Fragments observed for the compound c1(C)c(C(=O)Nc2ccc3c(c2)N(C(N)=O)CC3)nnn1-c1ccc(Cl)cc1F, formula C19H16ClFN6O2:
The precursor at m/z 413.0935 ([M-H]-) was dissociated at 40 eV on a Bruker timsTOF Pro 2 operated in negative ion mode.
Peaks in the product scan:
MZ,intensity
128.990,15
135.994,22
159.056,5
181.008,7
182.018,100
322.071,8
322.077,11
Collision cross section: 222.8
